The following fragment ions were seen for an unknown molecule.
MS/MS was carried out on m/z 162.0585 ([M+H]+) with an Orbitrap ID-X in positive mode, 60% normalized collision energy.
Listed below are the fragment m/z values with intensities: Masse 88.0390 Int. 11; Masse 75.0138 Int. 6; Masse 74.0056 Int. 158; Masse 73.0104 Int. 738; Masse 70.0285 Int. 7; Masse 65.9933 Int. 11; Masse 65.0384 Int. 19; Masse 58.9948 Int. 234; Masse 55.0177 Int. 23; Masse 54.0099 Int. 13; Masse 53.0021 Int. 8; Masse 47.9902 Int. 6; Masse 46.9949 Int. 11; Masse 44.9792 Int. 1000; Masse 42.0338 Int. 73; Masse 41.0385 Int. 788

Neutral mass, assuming [M+H]+: 162.0585 - 1.0073 = 161.0512 Da.
5 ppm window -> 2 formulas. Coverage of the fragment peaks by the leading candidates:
C4H5F2N5 -0.5 ppm, 28%
C6H11NO2S +1.1 ppm, 100%
The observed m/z 44.9792 matches CHS+, which is contained in C6H11NO2S and absent from C4H5F2N5.
Top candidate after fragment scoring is C6H11NO2S at +1.1 ppm with RDBE 2.
Reading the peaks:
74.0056 C2H4NS+, loss of C4H8O2
73.0104 C3H5S+, loss of C3H7NO2
58.9948 C2H3S+, loss of C4H9NO2
44.9792 CHS+, loss of C5H11NO2
42.0338 C2H4N+, loss of C4H8O2S
41.0385 C3H5+, loss of C3H7NO2S
Which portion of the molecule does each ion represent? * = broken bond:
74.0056 *SCC(*)N
73.0104 *SCC=C
Assigned: S-allyl-L-cysteine / C6H11NO2S / C=CCSCC(N)C(=O)O
The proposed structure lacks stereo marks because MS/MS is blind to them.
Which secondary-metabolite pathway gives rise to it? Amino acids and Peptides; Small peptides; Aminoacids
